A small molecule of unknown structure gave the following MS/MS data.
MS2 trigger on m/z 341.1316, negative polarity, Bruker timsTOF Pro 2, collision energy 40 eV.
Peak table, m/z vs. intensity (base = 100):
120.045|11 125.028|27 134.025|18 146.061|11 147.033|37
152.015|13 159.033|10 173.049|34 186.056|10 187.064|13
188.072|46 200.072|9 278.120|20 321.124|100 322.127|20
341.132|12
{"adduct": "[M-H]-", "formula": "C19H19FN2O3", "smiles": "O=C(Nc1ccc(O)cc1F)C1CCCN(C(=O)c2ccccc2)C1"}
